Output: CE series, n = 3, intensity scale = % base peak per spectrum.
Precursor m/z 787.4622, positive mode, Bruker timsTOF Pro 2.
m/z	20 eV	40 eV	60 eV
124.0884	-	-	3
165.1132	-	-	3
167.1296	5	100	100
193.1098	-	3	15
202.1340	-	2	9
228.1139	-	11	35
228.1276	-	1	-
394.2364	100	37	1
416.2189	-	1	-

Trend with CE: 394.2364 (C21H28N7O+) dominant early, 167.1296 (C8H15N4+) dominant late.
ADDUCT: [2M+H]+
FORMULA: C21H27N7O
SMILES: CCc1c(NC(=O)N2CCN(c3cc(C)[nH]n3)CC2)cnn1-c1cccc(C)c1
